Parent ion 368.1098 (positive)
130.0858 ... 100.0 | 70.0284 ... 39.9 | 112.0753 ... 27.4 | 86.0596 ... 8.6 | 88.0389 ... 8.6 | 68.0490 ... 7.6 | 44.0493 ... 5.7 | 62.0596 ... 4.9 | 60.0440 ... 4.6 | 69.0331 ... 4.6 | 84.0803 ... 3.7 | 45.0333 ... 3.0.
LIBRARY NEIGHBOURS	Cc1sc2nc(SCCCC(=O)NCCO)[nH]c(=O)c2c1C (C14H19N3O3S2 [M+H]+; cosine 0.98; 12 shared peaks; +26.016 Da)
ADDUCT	[M+H]+
FORMULA	C16H21N3O3S2
PRECURSOR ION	C16H22N3O3S2+
FRAGMENTS	130.0858 C6H12NO2+, 112.0753 C6H10NO+, 88.0389 C3H6NO2+, 86.0596 C4H8NO+, 70.0284 C3H4NO+, 68.0490 C4H6N+, 62.0596 C2H8NO+, 44.0493 C2H6N+
SMILES	O=C(CCCSc1nc2sc3c(c2c(=O)[nH]1)CCCC3)NCCO
INSTRUMENT	Orbitrap ID-X
COLLISION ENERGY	NCE 60%
